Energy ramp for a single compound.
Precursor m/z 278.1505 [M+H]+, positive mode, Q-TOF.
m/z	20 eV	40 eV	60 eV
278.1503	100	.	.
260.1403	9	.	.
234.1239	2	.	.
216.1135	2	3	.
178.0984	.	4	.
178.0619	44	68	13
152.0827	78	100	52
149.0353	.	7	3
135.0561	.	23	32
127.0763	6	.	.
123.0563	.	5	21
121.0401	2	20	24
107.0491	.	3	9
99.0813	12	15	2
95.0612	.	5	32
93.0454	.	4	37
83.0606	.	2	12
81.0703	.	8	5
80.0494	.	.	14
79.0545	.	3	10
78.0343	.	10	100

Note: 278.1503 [C14H20N3O3+] is the top peak at low CE, replaced by 78.0343 [C5H4N+] once the energy is high.
1. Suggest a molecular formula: C14H19N3O3
2. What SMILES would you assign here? CNC(=O)c1ccc(NC(=O)C2CCCOC2C)nc1
